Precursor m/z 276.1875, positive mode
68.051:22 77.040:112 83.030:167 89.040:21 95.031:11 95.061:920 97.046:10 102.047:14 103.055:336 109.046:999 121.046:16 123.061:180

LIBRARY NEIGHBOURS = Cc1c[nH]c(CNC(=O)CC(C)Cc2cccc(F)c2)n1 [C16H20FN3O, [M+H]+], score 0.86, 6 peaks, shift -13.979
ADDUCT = [M+H]+
FORMULA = C16H22FN3
DIAGNOSTIC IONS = 109.046 = fluorobenzyl; 77.040 = phenyl
GROUPS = secondary amine, benzene ring, pyrazole, aryl fluoride
SMILES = Cc1n[nH]cc1CNC(c1ccc(F)cc1)C(C)(C)C
NAME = [1-(4-fluorophenyl)-2,2-dimethylpropyl][(3-methyl-1H-pyrazol-4-yl)methyl]amine
INSTRUMENT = Bruker timsTOF Pro 2
COLLISION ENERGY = 60 eV
CCS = 167.8
